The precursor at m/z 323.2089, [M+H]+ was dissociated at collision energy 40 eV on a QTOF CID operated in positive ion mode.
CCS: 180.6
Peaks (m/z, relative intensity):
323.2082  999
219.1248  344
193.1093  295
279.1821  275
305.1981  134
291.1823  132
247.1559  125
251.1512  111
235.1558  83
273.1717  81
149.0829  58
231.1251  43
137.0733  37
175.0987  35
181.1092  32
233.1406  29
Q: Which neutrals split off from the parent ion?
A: H2O (water) to 305.1981; CH4O (methanol) to 291.1823
Q: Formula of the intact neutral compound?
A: C16H26N4O3
Q: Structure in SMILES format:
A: COCC1CN(c2cc(N3CCOCC3)ncn2)CC(C)(C)O1
